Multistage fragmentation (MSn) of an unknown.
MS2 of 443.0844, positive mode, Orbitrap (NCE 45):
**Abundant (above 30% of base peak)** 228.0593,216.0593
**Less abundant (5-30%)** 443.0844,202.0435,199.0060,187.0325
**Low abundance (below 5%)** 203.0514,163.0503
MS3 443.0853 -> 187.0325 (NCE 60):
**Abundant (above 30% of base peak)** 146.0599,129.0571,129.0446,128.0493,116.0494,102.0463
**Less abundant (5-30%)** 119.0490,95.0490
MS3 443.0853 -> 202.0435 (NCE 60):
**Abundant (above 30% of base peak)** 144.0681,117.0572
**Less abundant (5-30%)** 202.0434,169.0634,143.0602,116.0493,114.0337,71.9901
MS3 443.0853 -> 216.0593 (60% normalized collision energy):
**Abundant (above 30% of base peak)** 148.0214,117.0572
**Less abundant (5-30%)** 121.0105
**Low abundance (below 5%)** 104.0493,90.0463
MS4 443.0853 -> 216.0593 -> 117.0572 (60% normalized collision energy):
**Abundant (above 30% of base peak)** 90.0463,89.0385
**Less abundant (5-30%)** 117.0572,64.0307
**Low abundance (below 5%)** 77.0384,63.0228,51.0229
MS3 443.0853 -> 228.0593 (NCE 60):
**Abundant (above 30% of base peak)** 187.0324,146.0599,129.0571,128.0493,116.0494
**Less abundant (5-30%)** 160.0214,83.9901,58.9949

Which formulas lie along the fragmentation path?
C20H19N4O4S2+ -(C10H11NO4S)-> C10H8N3S+
C20H19N4O4S2+ -(C9H9NO4S)-> C11H10N3S+
C20H19N4O4S2+ -(C8H9NO4S)-> C12H10N3S+
ADDUCT	[M+H]+
FORMULA	C20H18N4O4S2
SMILES	Cc1nn2c(CNS(=O)(=O)c3ccc4c(c3)OCCO4)c(-c3ccccc3)nc2s1
NAME	N-({2-METHYL-6-PHENYLIMIDAZO[2,1-B][1,3,4]THIADIAZOL-5-YL}METHYL)-2,3-DIHYDRO-1,4-BENZODIOXINE-6-SULFONAMIDE
